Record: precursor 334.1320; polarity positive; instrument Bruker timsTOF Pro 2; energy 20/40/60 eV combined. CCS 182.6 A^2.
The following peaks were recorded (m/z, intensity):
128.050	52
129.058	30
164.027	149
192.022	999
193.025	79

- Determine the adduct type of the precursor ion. [M+H]+
- what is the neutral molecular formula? C17H20ClN3O2
- SMILES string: Cc1[nH]c2ccc(Cl)cc2c1C(=O)NC1CCC(=O)NC1(C)C
